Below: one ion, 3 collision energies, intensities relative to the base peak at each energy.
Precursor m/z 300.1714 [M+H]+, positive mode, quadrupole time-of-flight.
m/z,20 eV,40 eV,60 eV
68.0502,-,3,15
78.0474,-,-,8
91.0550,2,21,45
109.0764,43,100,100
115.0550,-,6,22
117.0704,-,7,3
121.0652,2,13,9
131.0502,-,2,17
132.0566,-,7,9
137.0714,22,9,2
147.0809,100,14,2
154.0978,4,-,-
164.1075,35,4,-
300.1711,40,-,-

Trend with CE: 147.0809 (C10H11O+) dominant early, 109.0764 (C6H9N2+) dominant late.
Q: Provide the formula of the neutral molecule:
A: C17H21N3O2
Q: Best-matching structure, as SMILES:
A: COc1cccc(C2CC2NC(=O)Cc2c(C)n[nH]c2C)c1
